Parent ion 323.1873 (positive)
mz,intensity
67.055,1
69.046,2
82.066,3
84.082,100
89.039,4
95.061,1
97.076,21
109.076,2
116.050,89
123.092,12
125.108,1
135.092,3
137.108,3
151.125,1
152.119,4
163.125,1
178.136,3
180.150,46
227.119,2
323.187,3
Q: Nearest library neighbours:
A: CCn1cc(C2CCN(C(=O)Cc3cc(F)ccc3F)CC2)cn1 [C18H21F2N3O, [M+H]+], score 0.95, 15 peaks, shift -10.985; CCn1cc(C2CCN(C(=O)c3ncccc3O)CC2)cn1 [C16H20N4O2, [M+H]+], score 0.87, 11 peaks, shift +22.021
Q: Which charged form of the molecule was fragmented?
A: [M+H]+
Q: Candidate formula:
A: C19H22N4O
Q: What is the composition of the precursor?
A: C19H23N4O+
Q: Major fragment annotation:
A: 180.150 C10H18N3+; 116.050 C8H6N+; 84.082 C5H10N+
Q: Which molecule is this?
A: 4-{2-[4-(1-ethyl-1H-pyrazol-4-yl)piperidin-1-yl]-2-oxoethyl}benzonitrile
Q: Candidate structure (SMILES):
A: c1(C#N)ccc(CC(=O)N2CCC(c3cnn(CC)c3)CC2)cc1
Q: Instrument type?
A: Bruker timsTOF Pro 2
Q: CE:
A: 40 eV
Q: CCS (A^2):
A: 175.6
